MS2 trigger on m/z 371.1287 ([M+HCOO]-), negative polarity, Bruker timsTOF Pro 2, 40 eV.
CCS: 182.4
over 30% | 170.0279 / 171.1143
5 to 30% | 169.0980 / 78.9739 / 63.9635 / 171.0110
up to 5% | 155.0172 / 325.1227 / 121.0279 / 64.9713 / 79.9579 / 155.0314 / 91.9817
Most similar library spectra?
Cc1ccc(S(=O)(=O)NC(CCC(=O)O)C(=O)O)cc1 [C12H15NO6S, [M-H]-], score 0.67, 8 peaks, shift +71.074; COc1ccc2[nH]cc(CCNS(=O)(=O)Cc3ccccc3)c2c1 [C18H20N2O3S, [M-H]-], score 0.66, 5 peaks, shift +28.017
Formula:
C15H22N2O4S
Major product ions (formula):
325.1227 C15H21N2O4S-, 171.1143 C8H15N2O2-, 171.0110 C7H7O3S-, 170.0279 C7H8NO2S-, 169.0980 C8H13N2O2-, 155.0172 C7H7O2S-, 78.9739 HNO2S-, 63.9635 O2S-
Observed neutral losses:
CH2O2 (formic acid from the adduct) to 325.1227
Structural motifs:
amide; alcohol; sulfonamide; benzene ring; piperidine
Connectivity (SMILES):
C(=O)(NCCO)C1CCN(S(=O)(=O)Cc2ccccc2)CC1
